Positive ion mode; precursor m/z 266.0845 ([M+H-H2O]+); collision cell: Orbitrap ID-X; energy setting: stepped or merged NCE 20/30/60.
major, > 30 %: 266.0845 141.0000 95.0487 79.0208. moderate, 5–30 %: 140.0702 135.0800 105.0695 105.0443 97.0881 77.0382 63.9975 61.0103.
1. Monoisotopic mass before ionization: 283.0878
2. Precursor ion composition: C13H16NO3S+
3. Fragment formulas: 141.0000 C6H5O2S+, 140.0702 C7H10NO2+, 97.0881 C6H11N+, 95.0487 C6H7O+, 77.0382 C6H5+
4. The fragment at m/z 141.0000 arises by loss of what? C7H11NO
5. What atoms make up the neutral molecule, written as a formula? C13H17NO4S
6. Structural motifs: carboxylic acid; sulfonamide; benzene ring; piperidine
7. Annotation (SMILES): O=C(O)CC1CCCN(S(=O)(=O)c2ccccc2)C1
8. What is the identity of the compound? [1-(Phenylsulfonyl)piperidin-3-yl]acetic acid
